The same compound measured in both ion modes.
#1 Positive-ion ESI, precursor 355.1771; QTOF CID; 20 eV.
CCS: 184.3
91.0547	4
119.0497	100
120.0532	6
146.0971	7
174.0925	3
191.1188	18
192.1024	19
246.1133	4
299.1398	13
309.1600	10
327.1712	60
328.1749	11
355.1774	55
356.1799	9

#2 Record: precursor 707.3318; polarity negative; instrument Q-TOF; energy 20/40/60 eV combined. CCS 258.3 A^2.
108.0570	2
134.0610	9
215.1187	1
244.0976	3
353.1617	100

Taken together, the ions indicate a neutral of 354.1698 from 355.1771 as [M+H]+, 354.1695 from 707.3318 as [2M-H]-.
formula: C19H22N4O3
fragments: from the [2M-H]- precursor, 353.1617 C19H21N4O3-, 134.0610 C8H8NO-
smiles: c1(C(=O)NC2CC(C(=O)O)CC2n2cc(C3CC3)nn2)ccc(C)cc1
name: (3S,4R)-3-(4-cyclopropyl-1H-1,2,3-triazol-1-yl)-4-(4-methylbenzamido)cyclopentane-1-carboxylic acid
